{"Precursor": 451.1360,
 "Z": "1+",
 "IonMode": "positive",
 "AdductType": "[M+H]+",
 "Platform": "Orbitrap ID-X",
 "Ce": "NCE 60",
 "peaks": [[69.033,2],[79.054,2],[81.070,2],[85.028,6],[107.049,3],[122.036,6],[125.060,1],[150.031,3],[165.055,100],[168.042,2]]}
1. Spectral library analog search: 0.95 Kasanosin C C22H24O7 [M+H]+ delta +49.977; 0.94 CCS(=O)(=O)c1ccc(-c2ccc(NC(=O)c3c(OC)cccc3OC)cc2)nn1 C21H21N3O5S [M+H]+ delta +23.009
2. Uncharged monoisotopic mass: 450.1274
3. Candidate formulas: C19H26ClF2N2O4P (+0.1 ppm), C14H27Cl2F2N6O2P (+2.0 ppm), C16H33Cl2N2O4PS (+2.6 ppm), C20H22N2O10 (+2.8 ppm), C22H14N10O2 (-3.1 ppm); 146 CHNOPSFCl formulas within 5 ppm
4. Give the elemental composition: C20H22N2O10
5. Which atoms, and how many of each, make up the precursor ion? C20H23N2O10+
6. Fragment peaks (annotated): 165.055 C9H9O3+; 150.031 C8H6O3+; 122.036 C7H6O2+; 85.028 C4H5O2+
7. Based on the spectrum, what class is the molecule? Nucleosides, nucleotides, and analogues > Pyrimidine nucleosides
8. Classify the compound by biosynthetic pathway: Carbohydrates; Nucleosides; Pyrimidine nucleos(t)ides
9. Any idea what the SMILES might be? COc1cc(O)cc(C)c1C(=O)OC1C(CO)OC(n2ccc(=O)[nH]c2=O)C1OC(C)=O
10. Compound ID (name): kipukasin B
